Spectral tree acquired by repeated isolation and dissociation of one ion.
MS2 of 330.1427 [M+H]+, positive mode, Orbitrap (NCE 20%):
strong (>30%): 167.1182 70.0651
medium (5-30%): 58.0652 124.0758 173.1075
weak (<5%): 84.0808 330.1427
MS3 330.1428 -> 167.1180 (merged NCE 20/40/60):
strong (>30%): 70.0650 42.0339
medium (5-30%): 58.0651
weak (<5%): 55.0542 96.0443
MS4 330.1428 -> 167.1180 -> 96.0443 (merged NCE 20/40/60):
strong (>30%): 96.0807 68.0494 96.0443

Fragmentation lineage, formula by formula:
C15H19F3N3O2+ -(C6H4F3NO)-> C9H15N2O+ -(C4H9N)-> C5H6NO+
- Which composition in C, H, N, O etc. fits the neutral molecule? C15H18F3N3O2
- Structure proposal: CN1CC(CN2CC(Oc3ccnc(C(F)(F)F)c3)C2)CC1=O
